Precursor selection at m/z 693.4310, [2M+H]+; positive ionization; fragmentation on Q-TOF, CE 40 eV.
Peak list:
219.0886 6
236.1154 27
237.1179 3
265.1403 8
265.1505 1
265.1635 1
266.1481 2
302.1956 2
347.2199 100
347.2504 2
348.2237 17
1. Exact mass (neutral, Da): 346.2117
2. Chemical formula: C17H26N6O2
3. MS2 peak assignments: 347.2199 C17H27N6O2+, 265.1403 C11H17N6O2+, 236.1154 C10H14N5O2+, 219.0886 C10H11N4O2+
4. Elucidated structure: C1c2nnc(C)n2CC(C(N)=O)N1C(=O)C1CN(C2CCCCC2)C1
